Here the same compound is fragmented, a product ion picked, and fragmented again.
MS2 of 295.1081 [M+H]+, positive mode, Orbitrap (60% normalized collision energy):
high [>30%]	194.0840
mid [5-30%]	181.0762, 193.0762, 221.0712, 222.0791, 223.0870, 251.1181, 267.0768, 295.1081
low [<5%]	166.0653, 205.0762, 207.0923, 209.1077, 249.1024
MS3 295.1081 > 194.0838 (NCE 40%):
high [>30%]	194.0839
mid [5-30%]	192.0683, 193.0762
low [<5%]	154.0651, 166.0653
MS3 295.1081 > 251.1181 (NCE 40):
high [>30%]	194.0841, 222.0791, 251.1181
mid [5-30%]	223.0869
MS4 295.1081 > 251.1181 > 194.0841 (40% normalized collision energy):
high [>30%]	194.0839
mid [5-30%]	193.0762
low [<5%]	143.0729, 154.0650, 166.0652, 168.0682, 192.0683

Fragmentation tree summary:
C17H15N2O3+ -(C4H5O3)-> C13H10N2+
C17H15N2O3+ -(CO2)-> C16H15N2O+ -(C3H5O)-> C13H10N2+
Which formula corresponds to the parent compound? C17H14N2O3
Write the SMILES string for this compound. CCn1cc(C(=O)O)c(=O)c2ccc(-c3ccncc3)cc21
What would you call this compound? Rosoxacin
